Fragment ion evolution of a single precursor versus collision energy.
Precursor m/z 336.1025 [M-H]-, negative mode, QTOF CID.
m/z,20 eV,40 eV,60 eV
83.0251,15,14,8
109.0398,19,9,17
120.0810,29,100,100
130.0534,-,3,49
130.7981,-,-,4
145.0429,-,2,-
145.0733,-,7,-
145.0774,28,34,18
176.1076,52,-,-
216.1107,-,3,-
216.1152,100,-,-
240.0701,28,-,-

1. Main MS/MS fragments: 240.0701 C11H14NO3S-; 176.1076 C11H14NO-; 120.0810 C8H10N-; 83.0251 C3H3N2O-
2. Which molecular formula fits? C15H19N3O4S
3. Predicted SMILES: CCc1ccc(NC(=O)C(C)S(=O)(=O)Cc2noc(C)n2)cc1
